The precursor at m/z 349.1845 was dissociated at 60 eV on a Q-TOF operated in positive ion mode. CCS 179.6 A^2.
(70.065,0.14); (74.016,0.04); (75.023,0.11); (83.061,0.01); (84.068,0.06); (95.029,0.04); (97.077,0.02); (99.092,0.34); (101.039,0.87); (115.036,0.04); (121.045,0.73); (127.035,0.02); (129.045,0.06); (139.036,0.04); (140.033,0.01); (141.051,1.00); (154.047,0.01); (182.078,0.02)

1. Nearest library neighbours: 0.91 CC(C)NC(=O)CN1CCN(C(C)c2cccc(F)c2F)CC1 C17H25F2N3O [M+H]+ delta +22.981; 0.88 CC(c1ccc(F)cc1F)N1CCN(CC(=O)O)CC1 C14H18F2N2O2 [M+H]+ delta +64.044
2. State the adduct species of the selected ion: [M+H]+
3. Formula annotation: C18H22F2N4O
4. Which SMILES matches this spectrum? CC(c1ccc(F)cc1F)N1CCN(Cc2nnc(C3CC3)o2)CC1
